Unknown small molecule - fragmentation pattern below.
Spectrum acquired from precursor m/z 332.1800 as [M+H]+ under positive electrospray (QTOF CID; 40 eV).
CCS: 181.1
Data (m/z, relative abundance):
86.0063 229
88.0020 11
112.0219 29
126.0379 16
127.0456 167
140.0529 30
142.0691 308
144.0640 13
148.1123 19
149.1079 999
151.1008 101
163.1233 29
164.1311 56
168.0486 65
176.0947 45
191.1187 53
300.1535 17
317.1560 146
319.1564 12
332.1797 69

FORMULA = C18H25N3OS
SMILES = c1nc(C(C)(C)C)sc1C(=O)Nc1c(C)cc(N(C)C)cc1C
